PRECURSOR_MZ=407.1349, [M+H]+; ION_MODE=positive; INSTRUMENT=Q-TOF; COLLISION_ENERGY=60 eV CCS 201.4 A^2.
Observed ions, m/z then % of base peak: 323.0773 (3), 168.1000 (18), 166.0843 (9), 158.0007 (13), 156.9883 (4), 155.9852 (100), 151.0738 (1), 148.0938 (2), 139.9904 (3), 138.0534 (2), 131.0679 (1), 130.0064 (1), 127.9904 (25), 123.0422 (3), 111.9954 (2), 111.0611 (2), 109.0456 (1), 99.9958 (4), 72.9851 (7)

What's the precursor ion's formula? C18H23ClF3N2O3+. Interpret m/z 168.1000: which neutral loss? C11H10ClNO3. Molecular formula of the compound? C18H22ClF3N2O3. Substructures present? amide, pyridine, piperidine, trifluoromethyl, aryl chloride. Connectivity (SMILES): FC(F)(F)CC1CCCN(C(=O)c2cnc(OC3CCOCC3)c(Cl)c2)C1.
